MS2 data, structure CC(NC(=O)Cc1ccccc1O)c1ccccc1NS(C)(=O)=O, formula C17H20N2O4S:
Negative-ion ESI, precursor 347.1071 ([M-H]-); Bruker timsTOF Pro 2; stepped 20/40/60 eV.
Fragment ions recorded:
m/z (Th) & norm. int. & assignment \\
107.0508 & 7 & C7H7O- \\
133.0294 & 7 & C8H5O2- \\
135.0925 & 2 & C8H11N2- \\
150.0562 & 6 & C8H8NO2- \\
213.0705 & 100 & C9H13N2O2S- \\
347.1066 & 25 & C17H19N2O4S- \\
CCS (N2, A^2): 177.8
